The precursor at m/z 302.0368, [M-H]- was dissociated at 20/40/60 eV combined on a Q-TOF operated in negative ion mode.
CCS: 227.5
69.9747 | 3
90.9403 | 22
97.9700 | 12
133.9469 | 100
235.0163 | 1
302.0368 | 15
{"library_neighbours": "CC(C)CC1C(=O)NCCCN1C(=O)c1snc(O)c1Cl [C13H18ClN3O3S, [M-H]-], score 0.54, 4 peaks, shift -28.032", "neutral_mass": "303.0444", "candidate_formulas": "C14H10ClF4N (+0.9 ppm), C11H14ClN3O3S (-1.2 ppm), C7H13ClF2N5O2P (-7.5 ppm); 59 CHNOPSFCl formulas within 10 ppm", "formula": "C11H14ClN3O3S", "fragments": "133.9469 C3HClNOS-; 97.9700 C3NOS-; 69.9747 C2NS-", "smiles": "c1(O)nsc(C(=O)N2CCCCC2C(=O)NC)c1Cl"}
